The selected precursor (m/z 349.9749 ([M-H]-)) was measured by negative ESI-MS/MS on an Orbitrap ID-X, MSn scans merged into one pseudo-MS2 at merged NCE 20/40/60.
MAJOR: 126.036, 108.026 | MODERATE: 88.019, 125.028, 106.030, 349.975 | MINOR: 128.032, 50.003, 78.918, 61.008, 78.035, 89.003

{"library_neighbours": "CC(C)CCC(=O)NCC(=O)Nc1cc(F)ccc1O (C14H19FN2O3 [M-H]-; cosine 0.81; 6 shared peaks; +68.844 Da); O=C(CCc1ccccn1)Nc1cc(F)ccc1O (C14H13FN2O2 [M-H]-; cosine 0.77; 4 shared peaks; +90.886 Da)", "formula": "C14H8BrF2N3O", "smiles": "Nc1ccc(F)c(C(=O)c2c[nH]c3ncc(Br)cc23)c1F"}
